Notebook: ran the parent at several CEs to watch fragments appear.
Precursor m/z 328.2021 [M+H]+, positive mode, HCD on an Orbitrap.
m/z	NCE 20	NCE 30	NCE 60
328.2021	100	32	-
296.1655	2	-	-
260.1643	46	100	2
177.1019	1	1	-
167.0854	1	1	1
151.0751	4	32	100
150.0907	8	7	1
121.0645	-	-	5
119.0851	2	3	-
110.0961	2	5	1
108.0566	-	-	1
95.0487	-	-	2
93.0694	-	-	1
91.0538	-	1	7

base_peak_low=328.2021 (C19H26N3O2+); base_peak_high=151.0751 (C9H11O2+)
- Which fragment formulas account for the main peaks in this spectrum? 260.1643 C16H22NO2+, 151.0751 C9H11O2+
- Which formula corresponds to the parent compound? C19H25N3O2
- SMILES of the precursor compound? COc1cc(CN2C3CCC2CC(n2cccn2)C3)cc(OC)c1
